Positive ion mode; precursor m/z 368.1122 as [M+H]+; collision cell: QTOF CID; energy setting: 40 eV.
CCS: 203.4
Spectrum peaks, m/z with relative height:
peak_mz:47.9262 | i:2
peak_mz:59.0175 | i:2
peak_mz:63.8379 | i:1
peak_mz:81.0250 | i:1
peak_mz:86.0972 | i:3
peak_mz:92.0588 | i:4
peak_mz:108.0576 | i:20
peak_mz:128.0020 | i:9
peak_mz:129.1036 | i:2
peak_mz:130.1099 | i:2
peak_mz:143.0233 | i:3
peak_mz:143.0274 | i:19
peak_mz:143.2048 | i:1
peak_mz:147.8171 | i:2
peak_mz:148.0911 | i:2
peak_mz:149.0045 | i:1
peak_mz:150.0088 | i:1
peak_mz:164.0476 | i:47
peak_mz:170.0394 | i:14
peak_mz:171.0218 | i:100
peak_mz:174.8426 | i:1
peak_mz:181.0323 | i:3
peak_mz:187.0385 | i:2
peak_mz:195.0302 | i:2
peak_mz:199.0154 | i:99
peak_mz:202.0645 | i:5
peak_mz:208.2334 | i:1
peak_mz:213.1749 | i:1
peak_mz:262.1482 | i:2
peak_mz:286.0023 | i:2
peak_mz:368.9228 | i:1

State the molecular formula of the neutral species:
C15H18ClN5O4
What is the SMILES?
COc1ccc(C(NC(=O)c2nnn(C(C)(C)C)n2)C(=O)O)cc1Cl
